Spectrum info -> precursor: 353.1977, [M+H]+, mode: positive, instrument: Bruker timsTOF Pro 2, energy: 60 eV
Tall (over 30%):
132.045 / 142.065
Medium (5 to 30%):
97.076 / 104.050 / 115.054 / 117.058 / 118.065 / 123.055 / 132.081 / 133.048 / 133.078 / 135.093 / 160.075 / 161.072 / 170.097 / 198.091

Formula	C20H24N4O2
Groups	amide; lactam; benzene ring; pyrazole
Smiles	Cc1c(C2C(C(=O)N3CCCc4ccccc43)CC(=O)N2C)cnn1C
Name	(4S,5S)-5-(1,5-dimethyl-1H-pyrazol-4-yl)-1-methyl-4-(1,2,3,4-tetrahydroquinoline-1-carbonyl)pyrrolidin-2-one
